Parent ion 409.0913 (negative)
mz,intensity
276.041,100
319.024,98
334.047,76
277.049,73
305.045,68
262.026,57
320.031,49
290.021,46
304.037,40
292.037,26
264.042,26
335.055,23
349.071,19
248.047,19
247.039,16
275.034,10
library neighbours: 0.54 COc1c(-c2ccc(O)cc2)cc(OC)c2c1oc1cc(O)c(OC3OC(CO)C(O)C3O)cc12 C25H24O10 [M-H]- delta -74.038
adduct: [M-H]-
neutral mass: 410.1002
formula: C22H18O8
fragments: 349.071 C20H13O6-; 335.055 C19H11O6-; 334.047 C19H10O6-
np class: Shikimates and Phenylpropanoids; Lignans
smiles: O=C1OCc2c1c(-c1cc(OC)c(OC)c(OC)c1)c1cc3c(cc1c2O)OCO3
name: Dehydropodophyllotoxin
reported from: Hernandia ovigera, Hernandia guianensis, Condea verticillata, Sinopodophyllum hexandrum and 3 more
instrument: Orbitrap ID-X
collision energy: NCE 60
